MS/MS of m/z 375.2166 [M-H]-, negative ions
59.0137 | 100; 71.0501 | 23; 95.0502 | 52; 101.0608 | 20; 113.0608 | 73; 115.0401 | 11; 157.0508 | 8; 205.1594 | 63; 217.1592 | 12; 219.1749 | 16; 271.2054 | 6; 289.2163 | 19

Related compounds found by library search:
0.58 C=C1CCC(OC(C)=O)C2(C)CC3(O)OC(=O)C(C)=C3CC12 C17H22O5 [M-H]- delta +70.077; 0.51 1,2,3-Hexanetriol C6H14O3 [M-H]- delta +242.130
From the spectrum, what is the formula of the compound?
C22H32O5
What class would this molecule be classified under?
Lipids and lipid-like molecules > Prenol lipids > Diterpenoids
Which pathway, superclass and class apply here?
Terpenoids / Diterpenoids / Labdane diterpenoids
Which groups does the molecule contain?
carboxylic acid, ester, ketone
Structure, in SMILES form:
CC(=O)OCC(=CC(=O)O)CCC1C(C)=CC(=O)C2C(C)(C)CCCC12C
Give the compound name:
16-Acetoxy-6-oxo-7,13-labdadien-15-oic acid
Instrument:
Orbitrap ID-X
Collision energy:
30% (normalized)
